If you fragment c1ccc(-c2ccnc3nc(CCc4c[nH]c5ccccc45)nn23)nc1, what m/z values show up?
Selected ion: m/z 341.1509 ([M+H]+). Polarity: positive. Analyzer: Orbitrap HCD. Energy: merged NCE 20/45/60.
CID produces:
intense (> 30 %): 130.0649 [C9H8N+] 341.1504 [C20H17N6+]. moderate (5–30 %): 105.0445 144.0806 [C10H10N+] 145.0759 156.0554 169.0760 173.0822 174.0663 209.0823 [C12H9N4+] 211.0855 [C11H9N5+] 212.0932 [C11H10N5+]. faint (≤ 5 %): 116.0493 [C8H6N+] 132.0679 143.0602 157.0632 183.0665 185.0822 288.1248 324.1246 [C20H14N5+].
